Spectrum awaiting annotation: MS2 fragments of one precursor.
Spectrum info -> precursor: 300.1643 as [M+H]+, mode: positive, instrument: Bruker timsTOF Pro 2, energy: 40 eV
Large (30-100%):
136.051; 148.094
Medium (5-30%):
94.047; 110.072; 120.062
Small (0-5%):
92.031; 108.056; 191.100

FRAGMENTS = 191.100 C8H13F2N2O+, 148.094 C7H12F2N+, 136.051 C6H6N3O+, 120.062 C5H8F2N+, 94.047 C3H6F2N+
FORMULA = C13H19F2N5O
GROUPS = tertiary amine, urea, pyrrolidine
SMILES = Cc1nnccc1NC(=O)NCC1CCCN1CC(F)F
